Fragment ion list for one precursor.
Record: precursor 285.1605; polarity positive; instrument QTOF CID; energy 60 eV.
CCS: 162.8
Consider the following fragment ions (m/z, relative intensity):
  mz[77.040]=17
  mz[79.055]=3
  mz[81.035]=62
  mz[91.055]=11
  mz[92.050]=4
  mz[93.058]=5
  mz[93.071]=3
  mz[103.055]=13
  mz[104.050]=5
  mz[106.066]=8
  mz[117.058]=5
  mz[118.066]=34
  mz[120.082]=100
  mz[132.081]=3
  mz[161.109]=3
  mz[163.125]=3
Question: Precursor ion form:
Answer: [M+H]+
Question: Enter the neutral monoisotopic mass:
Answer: 284.1525
Question: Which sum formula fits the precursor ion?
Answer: C17H21N2O2+
Question: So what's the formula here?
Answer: C17H20N2O2
Question: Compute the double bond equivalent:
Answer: 9
Question: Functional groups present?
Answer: amide; aniline nitrogen; benzene ring; piperazine; furan
Question: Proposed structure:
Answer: O=C(CCc1ccco1)N1CCN(c2ccccc2)CC1
Question: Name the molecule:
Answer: 3-(furan-2-yl)-1-(4-phenylpiperazin-1-yl)propan-1-one
